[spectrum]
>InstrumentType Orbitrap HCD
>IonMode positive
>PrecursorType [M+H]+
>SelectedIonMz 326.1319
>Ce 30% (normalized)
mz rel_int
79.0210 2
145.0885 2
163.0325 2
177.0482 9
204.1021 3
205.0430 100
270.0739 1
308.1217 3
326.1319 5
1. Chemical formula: C18H19N3OS
2. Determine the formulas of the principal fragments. 308.1217 C18H18N3S+, 205.0430 C10H9N2OS+, 177.0482 C9H9N2S+
3. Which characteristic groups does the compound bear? amide; thioether; benzene ring; imidazole
4. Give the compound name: N-(3,4-dimethylphenyl)-2-[(5-methyl-1H-benzimidazol-2-yl)sulfanyl]acetamide
5. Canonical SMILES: c12ccc(C)cc1[nH]c(SCC(=O)Nc1ccc(C)c(C)c1)n2
